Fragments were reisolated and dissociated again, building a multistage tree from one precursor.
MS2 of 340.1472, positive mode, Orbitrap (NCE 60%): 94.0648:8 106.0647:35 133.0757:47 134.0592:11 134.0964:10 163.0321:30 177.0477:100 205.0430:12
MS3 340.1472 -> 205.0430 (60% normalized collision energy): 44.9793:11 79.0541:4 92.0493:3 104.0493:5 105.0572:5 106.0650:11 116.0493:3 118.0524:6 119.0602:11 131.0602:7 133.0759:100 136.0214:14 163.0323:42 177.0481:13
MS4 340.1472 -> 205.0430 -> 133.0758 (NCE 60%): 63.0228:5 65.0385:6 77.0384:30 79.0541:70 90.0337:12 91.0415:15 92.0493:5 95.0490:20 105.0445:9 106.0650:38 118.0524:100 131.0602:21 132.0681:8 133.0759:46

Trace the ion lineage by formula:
C19H22N3OS+ -(C9H13N)-> C10H9N2OS+ -(C2OS)-> C8H9N2+
Which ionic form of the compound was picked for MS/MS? [M+H]+. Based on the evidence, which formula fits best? C19H21N3OS. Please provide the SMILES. Cc1cccc2[nH]c(SCC(=O)N(c3ccccc3)C(C)C)nc12.
